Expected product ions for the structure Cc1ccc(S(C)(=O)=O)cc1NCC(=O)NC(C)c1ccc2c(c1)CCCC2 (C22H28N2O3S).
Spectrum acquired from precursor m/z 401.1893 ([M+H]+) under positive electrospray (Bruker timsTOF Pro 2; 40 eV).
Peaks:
117.071 17
131.086 7
159.118 100
198.059 12
CCS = 195.0
